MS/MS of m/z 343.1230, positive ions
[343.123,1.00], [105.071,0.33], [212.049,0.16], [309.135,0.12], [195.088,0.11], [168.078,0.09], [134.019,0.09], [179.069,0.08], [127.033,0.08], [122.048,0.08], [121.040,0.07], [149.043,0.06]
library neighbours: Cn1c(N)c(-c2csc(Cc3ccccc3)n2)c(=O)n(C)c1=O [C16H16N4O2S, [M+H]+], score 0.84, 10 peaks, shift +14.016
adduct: [M+H]+
candidate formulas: C11H17F3N4O5 (+1.8 ppm), C17H18N4O2S (+2.0 ppm), C10H23N4O5PS (+8.9 ppm); 79 CHNOPSFCl formulas within 10 ppm
formula: C17H18N4O2S
smiles: Cc1cccc(Cc2nc(-c3c(N)n(C)c(=O)n(C)c3=O)cs2)c1
instrument: Bruker timsTOF Pro 2
collision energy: 20/40/60 eV combined
ccs: 180.2
